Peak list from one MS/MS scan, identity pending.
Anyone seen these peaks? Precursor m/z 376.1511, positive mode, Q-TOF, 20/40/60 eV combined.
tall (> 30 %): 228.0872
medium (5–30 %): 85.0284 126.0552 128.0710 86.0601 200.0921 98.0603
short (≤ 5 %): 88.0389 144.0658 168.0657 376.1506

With [M+H]+ as the ion type, we get M = 376.1511 - 1.0073 = 375.1438.
Mass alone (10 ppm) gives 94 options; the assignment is C18H21N3O6, error +2.1 ppm, RDBE 10.
Fragment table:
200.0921 C9H14NO4+, loss of C9H8N2O2
168.0657 C8H10NO3+, loss of C10H12N2O3
144.0658 C6H10NO3+, loss of C12H12N2O3
128.0710 C6H10NO2+, loss of C12H12N2O4
126.0552 C6H8NO2+, loss of C12H14N2O4
98.0603 C5H8NO+, loss of C13H14N2O5
88.0389 C3H6NO2+, loss of C15H16N2O4
86.0601 C4H8NO+, loss of C14H14N2O5
85.0284 C4H5O2+, loss of C14H17N3O4
Portions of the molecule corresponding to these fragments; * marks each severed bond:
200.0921 *CCC(=O)N1CCOC(CC(=O)O)C1
168.0657 *CC(=O)N1CCOC(CC(*)=O)C1
144.0658 *N1CCOC(CC(=O)O)C1
98.0603 *CC1CN(*)CCO1
Identified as 2-(4-{3-[3-(4-methoxyphenyl)-1,2,4-oxadiazol-5-yl]propanoyl}morpholin-2-yl)acetic acid (C18H21N3O6); SMILES: COc1ccc(-c2noc(CCC(=O)N3CCOC(CC(=O)O)C3)n2)cc1
